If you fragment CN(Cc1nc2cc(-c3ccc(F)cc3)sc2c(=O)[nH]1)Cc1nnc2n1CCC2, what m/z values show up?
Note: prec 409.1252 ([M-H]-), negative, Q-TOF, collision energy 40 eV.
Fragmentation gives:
strong (>30%): 258.0274 259.0351 [C13H8FN2OS-] 409.1265 [C20H18FN6OS-]
medium (5-30%): 216.0189 286.0453 [C14H9FN3OS-]
weak (<5%): 108.0577 288.0611 [C14H11FN3OS-]
